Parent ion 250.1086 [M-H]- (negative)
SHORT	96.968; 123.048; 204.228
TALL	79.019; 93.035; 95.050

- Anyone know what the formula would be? C13H17NO4
- Give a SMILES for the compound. Cc1cc(C)c(C(=O)N2CCC(C)(C(=O)O)C2)o1
- Which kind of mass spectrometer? Bruker timsTOF Pro 2
- CE: 60 eV
- CCS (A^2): 177.2
